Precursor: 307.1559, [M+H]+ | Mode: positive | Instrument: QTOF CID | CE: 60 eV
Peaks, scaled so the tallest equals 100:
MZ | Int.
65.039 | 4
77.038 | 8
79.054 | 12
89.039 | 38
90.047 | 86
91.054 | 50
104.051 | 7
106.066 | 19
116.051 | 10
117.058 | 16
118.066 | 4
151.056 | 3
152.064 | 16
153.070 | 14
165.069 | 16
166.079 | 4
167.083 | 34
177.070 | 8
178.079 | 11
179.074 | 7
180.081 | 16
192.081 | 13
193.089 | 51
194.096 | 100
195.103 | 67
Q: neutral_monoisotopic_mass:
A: 306.1481
Q: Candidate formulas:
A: C18H18N4O (+1.8 ppm), C10H22F4N4S (-4.9 ppm), C13H24FN2O3P (-7.3 ppm), C15H28ClO2P (-9.5 ppm), C11H23N4O4P (+9.6 ppm); 28 CHNOPSFCl formulas within 10 ppm
Q: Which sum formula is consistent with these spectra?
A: C18H18N4O
Q: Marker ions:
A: 91.054 = benzyl/tropylium
Q: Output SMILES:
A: NC(=O)C(Nc1cccc(Cn2cccn2)c1)c1ccccc1
